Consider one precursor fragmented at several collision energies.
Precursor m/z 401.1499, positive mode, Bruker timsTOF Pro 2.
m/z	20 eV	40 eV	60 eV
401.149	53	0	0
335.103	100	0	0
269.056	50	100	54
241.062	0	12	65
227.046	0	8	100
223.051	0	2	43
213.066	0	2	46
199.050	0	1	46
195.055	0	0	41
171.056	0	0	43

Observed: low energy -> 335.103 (C19H15N2O4+) base peak; high energy -> 227.046 (C12H7N2O3+) base peak.
ADDUCT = [M+H]+
FRAGMENTS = 335.103 C19H15N2O4+, 269.056 C14H9N2O4+, 241.062 C13H9N2O3+, 227.046 C12H7N2O3+, 223.051 C13H7N2O2+, 199.050 C11H7N2O2+, 195.055 C12H7N2O+, 171.056 C10H7N2O+
FORMULA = C24H20N2O4
SMILES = O=C1C2C3C=CC(C3)C2C(=O)N1c1cccc(N2C(=O)C3C4C=CC(C4)C3C2=O)c1
